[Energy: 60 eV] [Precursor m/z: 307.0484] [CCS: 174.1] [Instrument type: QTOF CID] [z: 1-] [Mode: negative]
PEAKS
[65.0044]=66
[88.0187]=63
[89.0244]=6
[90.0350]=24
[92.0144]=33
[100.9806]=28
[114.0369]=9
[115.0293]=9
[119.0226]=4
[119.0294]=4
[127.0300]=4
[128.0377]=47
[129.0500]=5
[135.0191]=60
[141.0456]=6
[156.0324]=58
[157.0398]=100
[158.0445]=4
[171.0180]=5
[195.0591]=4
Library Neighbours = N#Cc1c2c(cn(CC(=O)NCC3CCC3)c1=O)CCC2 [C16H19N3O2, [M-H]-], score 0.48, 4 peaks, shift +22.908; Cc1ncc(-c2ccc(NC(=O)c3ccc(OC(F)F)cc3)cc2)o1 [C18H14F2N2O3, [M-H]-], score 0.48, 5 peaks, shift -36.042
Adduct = [M-H]-
Candidate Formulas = C11H17Cl2F3O2 (-0.3 ppm), C14H13ClN2O4 (-2.3 ppm), C14H19Cl2FS (-3.8 ppm), C7H13Cl2F3N6 (+8.4 ppm), C15H11ClF2N2O (+9.3 ppm); 75 CHNOPSFCl formulas within 10 ppm
Formula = C14H13ClN2O4
Fragments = 100.9806 C4H2ClO-, 92.0144 C5H2NO-, 65.0044 C4HO-
Smiles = O=C(Nc1ccnc(OC2CCOC2)c1)c1ccoc1Cl
Name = 2-chloro-N-[2-(oxolan-3-yloxy)pyridin-4-yl]furan-3-carboxamide
